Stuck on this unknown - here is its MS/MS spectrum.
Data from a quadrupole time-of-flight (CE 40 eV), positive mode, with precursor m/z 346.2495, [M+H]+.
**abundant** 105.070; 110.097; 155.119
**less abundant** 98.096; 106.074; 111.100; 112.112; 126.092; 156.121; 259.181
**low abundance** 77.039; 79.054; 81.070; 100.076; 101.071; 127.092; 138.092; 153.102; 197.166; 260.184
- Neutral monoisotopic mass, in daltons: 345.2416
- Calculated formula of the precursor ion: C20H32N3O2+
- Formula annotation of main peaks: 155.119 C8H15N2O+, 110.097 C7H12N+, 105.070 C8H9+
- Which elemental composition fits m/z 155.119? C8H15N2O+
- How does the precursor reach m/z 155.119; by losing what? C12H17NO
- What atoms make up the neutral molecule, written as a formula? C20H31N3O2
- Compute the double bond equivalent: 7
- Functional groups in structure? amide, tertiary amine, benzene ring, piperidine, morpholine
- Annotation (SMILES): CC(NC(=O)CN1CCCCC1CN1CCOCC1)c1ccccc1
